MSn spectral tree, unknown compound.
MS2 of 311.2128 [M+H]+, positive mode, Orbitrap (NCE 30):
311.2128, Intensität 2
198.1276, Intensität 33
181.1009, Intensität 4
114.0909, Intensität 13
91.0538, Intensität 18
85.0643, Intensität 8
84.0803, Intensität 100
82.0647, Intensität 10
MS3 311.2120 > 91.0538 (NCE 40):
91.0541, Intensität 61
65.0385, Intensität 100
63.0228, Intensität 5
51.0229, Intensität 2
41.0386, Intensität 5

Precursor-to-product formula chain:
C20H27N2O+ -(C13H20N2O)-> C7H7+
So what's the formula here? C20H26N2O. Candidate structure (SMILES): COC1CNCCC1N(Cc1ccccc1)Cc1ccccc1.
